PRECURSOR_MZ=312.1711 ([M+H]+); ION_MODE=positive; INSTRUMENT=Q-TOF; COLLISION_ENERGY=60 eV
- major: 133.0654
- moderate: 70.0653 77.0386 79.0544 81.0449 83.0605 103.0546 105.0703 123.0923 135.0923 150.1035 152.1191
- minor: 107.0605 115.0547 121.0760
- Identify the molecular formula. C18H21N3O2
- Suggested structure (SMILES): N1(C(=O)Cc2ccc3c(c2)CCO3)CCCC(c2ccn[nH]2)C1
